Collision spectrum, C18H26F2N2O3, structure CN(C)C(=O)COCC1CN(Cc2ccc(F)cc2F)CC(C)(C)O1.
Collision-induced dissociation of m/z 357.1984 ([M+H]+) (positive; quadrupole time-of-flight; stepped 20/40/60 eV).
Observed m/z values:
84.082=3 = C5H10N+
86.061=3 = C4H8NO+
101.021=3
104.072=4 = C4H10NO2+
109.090=2 = C7H11N+
126.092=5 = C7H12NO+
127.036=73 = C7H5F2+
146.082=5 = C6H12NO3+
182.079=9 = C10H10F2N+
230.164=8 = C11H22N2O3+
254.136=2 = C14H18F2NO+
285.142=2 = C14H19F2N2O2+
357.200=100 = C18H27F2N2O3+
Collision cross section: 181.4
